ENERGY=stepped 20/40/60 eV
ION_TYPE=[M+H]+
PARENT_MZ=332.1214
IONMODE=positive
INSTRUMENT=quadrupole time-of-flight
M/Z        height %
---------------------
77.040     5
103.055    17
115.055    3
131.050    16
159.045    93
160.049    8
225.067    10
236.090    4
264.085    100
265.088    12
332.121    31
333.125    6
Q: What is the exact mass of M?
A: 331.1132
Q: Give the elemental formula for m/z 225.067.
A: C13H9N2O2+
Q: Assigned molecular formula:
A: C17H15F2N3O2
Q: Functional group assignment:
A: amide; benzene ring; pyrrolidine; furan; pyrazole
Q: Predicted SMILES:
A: O=C(c1oc2ccccc2c1Cn1cccn1)N1CC(F)C(F)C1
